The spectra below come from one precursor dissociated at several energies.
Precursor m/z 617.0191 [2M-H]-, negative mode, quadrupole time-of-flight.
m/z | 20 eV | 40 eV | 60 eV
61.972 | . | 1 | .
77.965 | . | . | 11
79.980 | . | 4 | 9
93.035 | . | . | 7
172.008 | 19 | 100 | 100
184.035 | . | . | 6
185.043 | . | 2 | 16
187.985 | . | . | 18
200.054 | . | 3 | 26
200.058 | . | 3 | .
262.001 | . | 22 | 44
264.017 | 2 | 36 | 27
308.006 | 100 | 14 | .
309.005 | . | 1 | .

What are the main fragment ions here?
308.006 C13H10NO4S2-, 262.001 C12H8NO2S2-, 187.985 C6H6NO2S2-, 185.043 C12H9S-, 77.965 NO2S-
Provide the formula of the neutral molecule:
C13H11NO4S2
Structure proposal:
c1cc(S(N)(=O)=O)ccc1Sc1ccccc1C(=O)O
Name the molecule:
2-[(4-sulfamoylphenyl)sulfanyl]benzoic acid
